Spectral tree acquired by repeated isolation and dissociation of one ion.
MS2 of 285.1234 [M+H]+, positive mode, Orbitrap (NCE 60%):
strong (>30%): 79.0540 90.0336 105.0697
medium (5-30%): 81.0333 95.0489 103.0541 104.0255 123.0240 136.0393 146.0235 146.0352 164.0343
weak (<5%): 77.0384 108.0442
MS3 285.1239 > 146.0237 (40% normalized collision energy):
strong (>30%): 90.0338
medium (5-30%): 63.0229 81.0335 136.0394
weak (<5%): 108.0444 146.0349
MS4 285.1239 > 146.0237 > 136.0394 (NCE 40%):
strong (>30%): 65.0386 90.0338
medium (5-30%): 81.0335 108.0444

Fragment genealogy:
C16H17N2O3+ -(C8H13NO)-> C8H4NO2+
What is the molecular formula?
C16H16N2O3
What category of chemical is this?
Benzene and substituted derivatives / Benzoic acids and derivatives
What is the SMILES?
O=C(NO)c1cccc(C(=O)NCCc2ccccc2)c1
